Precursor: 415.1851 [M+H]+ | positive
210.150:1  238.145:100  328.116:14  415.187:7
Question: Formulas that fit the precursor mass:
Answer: C20H25F3N2O4 (+2.9 ppm), C15H28F2N4O5S (+7.2 ppm), C18H25ClF2N6O (+7.7 ppm); 137 CHNOPSFCl formulas within 10 ppm
Question: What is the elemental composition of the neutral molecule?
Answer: C20H25F3N2O4
Question: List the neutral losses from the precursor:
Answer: C4H9NO (morpholine) to 328.116
Question: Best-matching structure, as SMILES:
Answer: FC(F)(F)Oc1ccc(NC(=O)CC2(CC(=O)N3CCOCC3)CCCC2)cc1
Question: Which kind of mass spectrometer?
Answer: Bruker timsTOF Pro 2
Question: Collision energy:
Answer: 20 eV
Question: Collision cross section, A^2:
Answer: 197.9
